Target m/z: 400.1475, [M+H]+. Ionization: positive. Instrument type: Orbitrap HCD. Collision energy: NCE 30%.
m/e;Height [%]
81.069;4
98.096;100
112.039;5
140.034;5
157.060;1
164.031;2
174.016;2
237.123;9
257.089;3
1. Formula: C18H20F3N3O4
2. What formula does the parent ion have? C18H21F3N3O4+
3. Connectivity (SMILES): O=C(CN1C(=O)CCC1=O)N1CCC(COc2cccc(C(F)(F)F)n2)CC1
